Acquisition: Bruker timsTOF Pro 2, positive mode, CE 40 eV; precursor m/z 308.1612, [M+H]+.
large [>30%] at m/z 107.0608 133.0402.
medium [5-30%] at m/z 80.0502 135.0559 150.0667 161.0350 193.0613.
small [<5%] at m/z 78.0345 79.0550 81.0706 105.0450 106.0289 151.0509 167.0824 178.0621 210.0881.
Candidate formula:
C15H21N3O4
Suggested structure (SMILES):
C(CC1(O)CCC1)NC(=O)Nc1cccc(CC(=O)OC)n1
Name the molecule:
methyl 2-[6-({[2-(1-hydroxycyclobutyl)ethyl]carbamoyl}amino)pyridin-2-yl]acetate
